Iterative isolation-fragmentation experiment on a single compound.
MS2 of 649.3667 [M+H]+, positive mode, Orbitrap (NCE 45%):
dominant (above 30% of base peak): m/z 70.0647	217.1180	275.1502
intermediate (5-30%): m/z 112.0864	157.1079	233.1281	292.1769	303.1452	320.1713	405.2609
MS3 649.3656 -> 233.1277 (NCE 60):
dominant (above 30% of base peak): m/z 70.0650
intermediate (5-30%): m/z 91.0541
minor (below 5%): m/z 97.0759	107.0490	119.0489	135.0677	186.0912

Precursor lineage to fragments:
C30H49N8O8+ -(C17H32N6O6)-> C13H17N2O2+
{"formula": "C30H48N8O8", "class": "Organic Polymers / Polypeptides", "smiles": "CC(C)CC(NC(=O)C(Cc1ccc(O)cc1)NC(=O)C(N)CCCN=C(N)N)C(=O)N1CCCC1C(=O)NC(C(=O)O)C(C)O", "name": "proctolin"}
